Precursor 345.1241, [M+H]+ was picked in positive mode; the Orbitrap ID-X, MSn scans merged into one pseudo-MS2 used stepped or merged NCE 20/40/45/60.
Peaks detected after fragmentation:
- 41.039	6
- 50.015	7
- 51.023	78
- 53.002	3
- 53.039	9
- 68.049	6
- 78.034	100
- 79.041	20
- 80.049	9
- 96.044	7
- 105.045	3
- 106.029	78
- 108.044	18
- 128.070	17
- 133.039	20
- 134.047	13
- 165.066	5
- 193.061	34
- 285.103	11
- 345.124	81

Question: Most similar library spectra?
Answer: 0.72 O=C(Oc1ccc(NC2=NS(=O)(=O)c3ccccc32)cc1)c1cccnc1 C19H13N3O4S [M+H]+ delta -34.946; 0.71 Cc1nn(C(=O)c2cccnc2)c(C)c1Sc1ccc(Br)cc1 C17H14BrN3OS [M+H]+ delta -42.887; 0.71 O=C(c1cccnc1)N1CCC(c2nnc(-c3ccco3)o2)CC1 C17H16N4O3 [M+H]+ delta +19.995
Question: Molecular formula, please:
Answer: C18H17FN2O4
Question: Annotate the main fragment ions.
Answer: 193.061 C9H9N2O3+; 106.029 C6H4NO+; 79.041 C5H5N+; 78.034 C5H4N+; 51.023 C4H3+
Question: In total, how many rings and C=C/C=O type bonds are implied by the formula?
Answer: 11
Question: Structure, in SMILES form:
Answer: COC(=O)C1CC(Oc2ccccc2F)CN1C(=O)c1cccnc1
